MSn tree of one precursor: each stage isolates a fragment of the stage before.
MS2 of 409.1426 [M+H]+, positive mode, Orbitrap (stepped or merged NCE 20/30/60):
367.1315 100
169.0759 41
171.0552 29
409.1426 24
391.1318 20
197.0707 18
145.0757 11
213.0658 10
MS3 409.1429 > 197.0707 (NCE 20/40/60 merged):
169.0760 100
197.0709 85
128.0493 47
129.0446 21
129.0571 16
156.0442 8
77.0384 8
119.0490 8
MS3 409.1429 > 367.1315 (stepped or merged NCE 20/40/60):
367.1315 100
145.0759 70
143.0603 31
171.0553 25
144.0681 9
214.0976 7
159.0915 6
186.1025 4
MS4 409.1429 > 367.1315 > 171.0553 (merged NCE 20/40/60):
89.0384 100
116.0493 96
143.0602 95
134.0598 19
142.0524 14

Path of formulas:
C22H22ClN4O2+ -(C10H13ClN2O)-> C12H9N2O+
C22H22ClN4O2+ -(C2H2O)-> C20H20ClN4O+ -(C10H13ClN2)-> C10H7N2O+
Question: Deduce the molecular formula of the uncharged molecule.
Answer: C22H21ClN4O2
Question: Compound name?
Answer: N-{4-[4-(2-CHLOROPHENYL)PIPERAZINE-1-CARBONYL]QUINOLIN-8-YL}ACETAMIDE
Question: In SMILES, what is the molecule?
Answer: CC(=O)Nc1cccc2c(C(=O)N3CCN(c4ccccc4Cl)CC3)ccnc12
